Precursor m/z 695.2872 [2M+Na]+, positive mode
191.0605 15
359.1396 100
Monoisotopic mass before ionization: 336.1485. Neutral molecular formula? C17H21FN2O4. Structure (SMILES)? CC(=O)Nc1cc(NC(=O)CC2(C(=O)O)CCCCC2)ccc1F. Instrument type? Bruker timsTOF Pro 2. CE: 40 eV. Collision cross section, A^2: 251.1.
